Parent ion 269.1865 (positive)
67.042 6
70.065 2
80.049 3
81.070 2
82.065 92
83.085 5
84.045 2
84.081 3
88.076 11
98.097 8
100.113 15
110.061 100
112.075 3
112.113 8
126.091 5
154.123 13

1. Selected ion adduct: [M+H]+
2. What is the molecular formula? C14H24N2O3
3. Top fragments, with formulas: 154.123 C9H16NO+, 112.113 C7H14N+, 110.061 C6H8NO+, 100.113 C6H14N+, 98.097 C6H12N+, 88.076 C4H10NO+, 82.065 C5H8N+, 67.042 C4H5N+
4. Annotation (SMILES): COCCN1CC(C(=O)N2CCCC(C)C2)CC1=O
5. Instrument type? Bruker timsTOF Pro 2
6. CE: 60 eV
7. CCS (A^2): 163.1
